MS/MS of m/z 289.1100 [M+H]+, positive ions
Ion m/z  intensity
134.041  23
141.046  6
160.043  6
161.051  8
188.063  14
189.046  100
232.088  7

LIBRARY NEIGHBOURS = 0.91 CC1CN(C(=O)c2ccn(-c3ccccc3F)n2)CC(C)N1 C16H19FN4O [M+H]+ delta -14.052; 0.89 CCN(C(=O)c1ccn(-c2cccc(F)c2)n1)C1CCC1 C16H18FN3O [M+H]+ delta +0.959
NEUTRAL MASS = 288.1023
FORMULA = C14H13FN4O2
SMILES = c1cc(F)ccc1-n1ccc(C(=O)N2CCNC(=O)C2)n1
INSTRUMENT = Bruker timsTOF Pro 2
COLLISION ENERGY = 40 eV
CCS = 166.4
